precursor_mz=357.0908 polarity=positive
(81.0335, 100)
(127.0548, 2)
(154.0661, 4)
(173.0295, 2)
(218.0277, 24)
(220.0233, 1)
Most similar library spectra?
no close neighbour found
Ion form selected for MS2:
[M+H]+
MolecularFormula:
C18H16N2O4S
Loss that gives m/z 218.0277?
C7H9NO2
Q: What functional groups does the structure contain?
amide, aniline nitrogen, sulfonamide, benzene ring, furan
Write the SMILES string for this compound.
O=C(CCN1c2cccc3cccc(c23)S1(=O)=O)NCc1ccco1
Instrument:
Bruker timsTOF Pro 2
Energy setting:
40 eV
Collision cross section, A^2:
178.0
